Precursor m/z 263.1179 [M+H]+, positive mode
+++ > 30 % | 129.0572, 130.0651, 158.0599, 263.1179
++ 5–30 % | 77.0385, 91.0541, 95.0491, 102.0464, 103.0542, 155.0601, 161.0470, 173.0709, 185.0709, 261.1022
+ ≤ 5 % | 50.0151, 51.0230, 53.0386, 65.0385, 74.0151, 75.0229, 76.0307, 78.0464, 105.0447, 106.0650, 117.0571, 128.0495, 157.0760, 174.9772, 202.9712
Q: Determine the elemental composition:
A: C17H14N2O
Q: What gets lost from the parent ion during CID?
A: C6H6 (benzene) to 185.0709
Q: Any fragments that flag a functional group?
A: 91.0541 = benzyl/tropylium, 77.0385 = phenyl
Q: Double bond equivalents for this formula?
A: 12
Q: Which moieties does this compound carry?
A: amide, benzene ring, pyridine
Q: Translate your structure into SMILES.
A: c12cccnc1ccc(C(=O)NCc1ccccc1)c2
Q: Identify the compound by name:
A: N-benzylquinoline-6-carboxamide
Q: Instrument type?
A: Orbitrap ID-X, MSn scans merged into one pseudo-MS2
Q: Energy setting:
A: stepped or merged NCE 20/40/45/60
